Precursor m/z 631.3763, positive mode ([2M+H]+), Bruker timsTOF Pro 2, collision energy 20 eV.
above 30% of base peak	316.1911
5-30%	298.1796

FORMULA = C19H25NO3
PRECURSOR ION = C38H51N2O6+
FRAGMENTS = 316.1911 C19H26NO3+, 298.1796 C19H24NO2+
GROUPS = amide; alcohol; benzene ring; pyrrolidine
SMILES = O=C(c1cccc(OC2CCCC2)c1)N1CCC(O)(C2CC2)C1
NAME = 1-[3-(cyclopentyloxy)benzoyl]-3-cyclopropylpyrrolidin-3-ol
